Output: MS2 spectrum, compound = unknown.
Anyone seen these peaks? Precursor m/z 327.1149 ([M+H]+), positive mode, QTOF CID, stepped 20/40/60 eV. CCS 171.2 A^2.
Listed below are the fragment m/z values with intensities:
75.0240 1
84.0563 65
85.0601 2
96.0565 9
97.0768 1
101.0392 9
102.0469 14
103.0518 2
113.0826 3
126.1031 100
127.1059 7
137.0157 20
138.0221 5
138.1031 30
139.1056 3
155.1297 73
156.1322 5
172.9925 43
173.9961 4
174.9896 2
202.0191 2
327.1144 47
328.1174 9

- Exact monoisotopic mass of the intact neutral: 326.1065
- Parent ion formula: C15H21Cl2N4+
- Base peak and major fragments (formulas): 172.9925 C8H7Cl2+; 155.1297 C7H15N4+; 138.1031 C7H12N3+; 137.0157 C8H6Cl+; 126.1031 C6H12N3+; 102.0469 C8H6+; 96.0565 C4H6N3+; 84.0563 C3H6N3+
- Note: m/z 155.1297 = C7H15N4+
- Mass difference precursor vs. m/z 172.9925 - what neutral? C7H14N4
- What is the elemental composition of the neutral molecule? C15H20Cl2N4
- Hydrogen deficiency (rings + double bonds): 7
- Structural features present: secondary amine, benzene ring, aryl chloride
- Suggested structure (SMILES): CCCn1c(C)nnc1CNC(C)c1ccc(Cl)cc1Cl
